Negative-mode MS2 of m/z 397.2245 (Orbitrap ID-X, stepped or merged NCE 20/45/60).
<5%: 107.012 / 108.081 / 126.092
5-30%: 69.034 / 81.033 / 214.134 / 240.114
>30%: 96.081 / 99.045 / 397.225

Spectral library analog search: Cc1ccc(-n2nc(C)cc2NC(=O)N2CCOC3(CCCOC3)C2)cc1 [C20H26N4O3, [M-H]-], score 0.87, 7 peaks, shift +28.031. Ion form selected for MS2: [M-H]-. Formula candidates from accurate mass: C22H30N4O3 (0.0 ppm), C21H38Cl2F2 (-0.2 ppm), C14H32ClFN8O2 (-0.8 ppm), C19H36F2O4S (+3.9 ppm), C12H31FN10O2S (-4.6 ppm); 29 CHNOPSFCl formulas within 5 ppm. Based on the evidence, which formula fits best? C22H30N4O3. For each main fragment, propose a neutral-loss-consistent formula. 99.045 C5H7O2-, 96.081 C6H10N-, 81.033 C3H3N3-. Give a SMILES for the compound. CC(C)c1ccc(Cn2nccc2NC(=O)N2CCOC3(CCCOC3)C2)cc1.
